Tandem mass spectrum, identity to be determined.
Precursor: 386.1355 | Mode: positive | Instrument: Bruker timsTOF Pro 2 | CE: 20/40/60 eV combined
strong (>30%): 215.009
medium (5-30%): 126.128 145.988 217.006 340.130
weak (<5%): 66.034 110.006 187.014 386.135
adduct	[M+H]+
formula	C17H21F2N3O3S
smiles	Cn1nc(C(F)F)c2cc(C(=O)NC(CC3CCCCC3)C(=O)O)sc21
name	(2S)-3-cyclohexyl-2-{[3-(difluoromethyl)-1-methyl-1H-thieno[2,3-c]pyrazol-5-yl]formamido}propanoic acid
